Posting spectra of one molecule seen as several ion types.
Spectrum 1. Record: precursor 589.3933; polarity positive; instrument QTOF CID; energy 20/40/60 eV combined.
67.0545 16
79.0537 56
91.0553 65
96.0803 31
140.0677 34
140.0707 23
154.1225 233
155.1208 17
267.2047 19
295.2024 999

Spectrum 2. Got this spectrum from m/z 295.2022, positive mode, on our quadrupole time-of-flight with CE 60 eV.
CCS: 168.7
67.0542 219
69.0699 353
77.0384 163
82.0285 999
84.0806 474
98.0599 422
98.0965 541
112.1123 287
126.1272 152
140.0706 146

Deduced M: 294.1930 from 589.3933 as [2M+H]+, 294.1949 from 295.2022 as [M+H]+.
{"formula": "C16H26N2O3", "fragments": "from the [2M+H]+ precursor, 295.2024 C16H27N2O3+; 154.1225 C9H16NO+; 96.0803 C6H10N+; 91.0553 C7H7+; 79.0537 C6H7+", "smiles": "CC1(C)CCCCN(C(=O)C(=O)N2CC3CCC(C2)O3)C1"}
